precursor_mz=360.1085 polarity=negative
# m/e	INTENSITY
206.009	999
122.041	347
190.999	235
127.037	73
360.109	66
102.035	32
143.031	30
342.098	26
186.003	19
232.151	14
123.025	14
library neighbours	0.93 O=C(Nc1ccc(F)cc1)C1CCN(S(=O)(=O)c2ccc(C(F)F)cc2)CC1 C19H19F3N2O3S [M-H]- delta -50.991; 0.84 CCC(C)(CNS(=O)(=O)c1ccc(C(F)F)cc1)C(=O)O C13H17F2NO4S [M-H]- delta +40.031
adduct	[M-H]-
neutral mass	361.1159
formula	C16H21F2NO4S
fragments	206.009 C7H6F2NO2S-; 190.999 C7H5F2O2S-; 127.037 C7H5F2-
smiles	O=C(O)C1CCCCCCC1NS(=O)(=O)c1ccc(C(F)F)cc1
instrument	Bruker timsTOF Pro 2
collision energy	40 eV
ccs	179.3
